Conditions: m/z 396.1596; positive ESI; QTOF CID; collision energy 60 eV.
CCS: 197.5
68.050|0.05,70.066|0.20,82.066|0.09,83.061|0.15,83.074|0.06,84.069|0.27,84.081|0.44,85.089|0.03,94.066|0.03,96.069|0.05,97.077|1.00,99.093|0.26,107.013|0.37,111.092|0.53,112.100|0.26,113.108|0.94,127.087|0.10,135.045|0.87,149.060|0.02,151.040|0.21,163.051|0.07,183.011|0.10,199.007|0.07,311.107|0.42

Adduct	[M+H]+
Formula	C18H25N3O5S
Fragments	135.045 C8H7O2+; 113.108 C6H13N2+; 111.092 C6H11N2+; 97.077 C5H9N2+; 84.081 C5H10N+
Groups	amide; tertiary amine; sulfonamide; benzene ring; piperazine
Smiles	C=CCNC(=O)C(C)N1CCN(S(=O)(=O)c2ccc3c(c2)OCCO3)CC1
